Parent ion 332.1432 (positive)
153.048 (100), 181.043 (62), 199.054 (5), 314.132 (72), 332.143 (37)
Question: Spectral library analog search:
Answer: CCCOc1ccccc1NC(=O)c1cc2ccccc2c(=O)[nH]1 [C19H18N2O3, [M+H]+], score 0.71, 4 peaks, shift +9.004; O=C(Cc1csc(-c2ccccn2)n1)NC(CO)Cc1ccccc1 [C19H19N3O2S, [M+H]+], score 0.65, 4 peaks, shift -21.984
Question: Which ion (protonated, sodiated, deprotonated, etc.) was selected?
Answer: [M+H]+
Question: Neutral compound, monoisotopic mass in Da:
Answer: 331.1354
Question: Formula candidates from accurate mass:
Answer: C8H23FN7O2PS (+1.1 ppm), C17H21N3O2S (+1.4 ppm), C12H22ClN7S (+4.0 ppm), C18H22NO3P (+6.6 ppm), C14H23Cl2N5 (+8.7 ppm); 51 CHNOPSFCl formulas within 10 ppm
Question: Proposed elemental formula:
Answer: C17H21N3O2S
Question: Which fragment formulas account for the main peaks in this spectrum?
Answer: 314.132 C17H20N3OS+; 181.043 C8H9N2OS+; 153.048 C7H9N2S+
Question: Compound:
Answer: N-(2-hydroxy-3-phenylpropyl)-1-(1,3-thiazol-2-yl)pyrrolidine-2-carboxamide
Question: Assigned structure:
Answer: O=C(NCC(O)Cc1ccccc1)C1CCCN1c1nccs1
Question: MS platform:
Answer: Bruker timsTOF Pro 2
Question: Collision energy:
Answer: 20 eV
Question: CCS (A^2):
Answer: 177.4
